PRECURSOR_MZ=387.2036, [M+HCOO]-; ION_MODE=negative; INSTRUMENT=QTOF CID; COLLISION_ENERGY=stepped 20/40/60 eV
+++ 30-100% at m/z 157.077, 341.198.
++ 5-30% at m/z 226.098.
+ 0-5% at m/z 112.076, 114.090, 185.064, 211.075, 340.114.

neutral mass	342.2056
candidate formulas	C15H31FO7 (0.0 ppm), C19H26N4O2 (-0.5 ppm), C18H30O6 (+3.4 ppm), C17H25F3N4 (+6.6 ppm), C13H28F2N4O4 (-7.2 ppm); 32 CHNOPSFCl formulas within 10 ppm
formula	C19H26N4O2
fragments	341.198 C19H25N4O2-, 226.098 C13H12N3O-, 157.077 C10H9N2-, 112.076 C6H10NO-
neutral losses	CH2O2 (formic acid from the adduct) to 341.198
rdbe	9
smiles	Cc1nccn1-c1ccc(C(C)NC(=O)N2CCC(CO)CC2)cc1
